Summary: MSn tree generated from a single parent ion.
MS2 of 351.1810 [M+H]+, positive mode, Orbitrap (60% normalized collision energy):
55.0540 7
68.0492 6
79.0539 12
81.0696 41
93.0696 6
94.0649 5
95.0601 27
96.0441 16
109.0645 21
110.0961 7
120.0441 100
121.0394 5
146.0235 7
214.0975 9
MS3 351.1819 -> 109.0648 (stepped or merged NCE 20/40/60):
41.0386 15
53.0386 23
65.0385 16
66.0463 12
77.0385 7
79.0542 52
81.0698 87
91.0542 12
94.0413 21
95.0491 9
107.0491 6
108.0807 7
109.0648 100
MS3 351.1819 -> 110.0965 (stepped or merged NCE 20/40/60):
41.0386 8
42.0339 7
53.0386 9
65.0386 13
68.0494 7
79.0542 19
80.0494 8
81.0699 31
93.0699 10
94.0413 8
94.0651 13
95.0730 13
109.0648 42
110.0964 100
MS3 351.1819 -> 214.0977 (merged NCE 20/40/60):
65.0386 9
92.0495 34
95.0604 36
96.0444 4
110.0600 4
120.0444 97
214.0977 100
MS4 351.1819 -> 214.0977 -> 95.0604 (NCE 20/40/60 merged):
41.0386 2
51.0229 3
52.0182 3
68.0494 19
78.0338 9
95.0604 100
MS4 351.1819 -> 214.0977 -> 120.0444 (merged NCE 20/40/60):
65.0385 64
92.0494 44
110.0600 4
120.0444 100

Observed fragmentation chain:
C20H23N4O2+ -(C13H14N4O)-> C7H9O+
C20H23N4O2+ -(C13H11N3O2)-> C7H12N+
C20H23N4O2+ -(C8H11NO)-> C12H12N3O+ -(C7H5NO)-> C5H7N2+
C20H23N4O2+ -(C8H11NO)-> C12H12N3O+ -(C5H6N2)-> C7H6NO+
Question: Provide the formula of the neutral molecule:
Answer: C20H22N4O2
Question: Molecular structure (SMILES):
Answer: O=C(Nc1cccnc1)c1ccc(NC(=O)C2CC23CCNCC3)cc1
